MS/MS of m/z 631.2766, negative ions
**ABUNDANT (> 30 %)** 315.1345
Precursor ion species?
[2M-H]-
Neutral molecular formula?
C17H20N2O4
Instrument:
Bruker timsTOF Pro 2
Collision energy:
20 eV
Collision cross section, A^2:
237.6
